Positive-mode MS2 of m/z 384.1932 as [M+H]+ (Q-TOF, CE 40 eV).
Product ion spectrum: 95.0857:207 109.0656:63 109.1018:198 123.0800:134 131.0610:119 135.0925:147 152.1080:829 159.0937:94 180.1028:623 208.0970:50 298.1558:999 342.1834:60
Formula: C21H25N3O4
Name: 2-[2-(2-methyl-4-oxo-2,3,4,5-tetrahydro-1H-1,5-benzodiazepin-1-yl)-2-oxoethyl]-2-azaspiro[4.5]decane-1,3-dione
Smiles: O=C1N(CC(=O)N2c3ccccc3NC(=O)CC2C)C(=O)CC12CCCCC2
